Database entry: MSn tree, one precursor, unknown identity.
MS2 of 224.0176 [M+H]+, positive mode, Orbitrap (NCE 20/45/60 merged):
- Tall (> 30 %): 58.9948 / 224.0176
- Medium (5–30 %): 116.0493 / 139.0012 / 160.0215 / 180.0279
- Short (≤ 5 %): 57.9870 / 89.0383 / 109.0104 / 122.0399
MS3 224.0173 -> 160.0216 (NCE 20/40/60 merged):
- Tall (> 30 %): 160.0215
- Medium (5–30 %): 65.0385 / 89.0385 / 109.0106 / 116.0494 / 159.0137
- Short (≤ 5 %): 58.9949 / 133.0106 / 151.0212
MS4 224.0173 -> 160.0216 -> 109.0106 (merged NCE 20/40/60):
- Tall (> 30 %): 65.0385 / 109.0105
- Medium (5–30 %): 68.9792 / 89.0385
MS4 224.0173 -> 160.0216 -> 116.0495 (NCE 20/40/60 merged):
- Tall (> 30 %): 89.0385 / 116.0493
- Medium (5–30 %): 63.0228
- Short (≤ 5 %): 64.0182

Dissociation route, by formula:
C10H7FNO2S+ -(CHFO2)-> C9H6NS+ -(C3HN)-> C6H5S+
C10H7FNO2S+ -(CHFO2)-> C9H6NS+ -(CS)-> C8H6N+
formula: C10H6FNO2S
smiles: O=C(O)c1cnc(-c2ccccc2F)s1
